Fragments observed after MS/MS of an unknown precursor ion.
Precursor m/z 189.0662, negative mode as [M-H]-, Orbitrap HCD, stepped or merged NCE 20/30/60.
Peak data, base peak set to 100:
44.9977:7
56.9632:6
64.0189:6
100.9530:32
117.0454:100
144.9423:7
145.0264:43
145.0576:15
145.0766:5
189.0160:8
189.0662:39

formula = C10H10N2O2
smiles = CC(C(=O)O)n1cnc2ccccc21
name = 2-(1H-benzimidazol-1-yl)propanoic acid
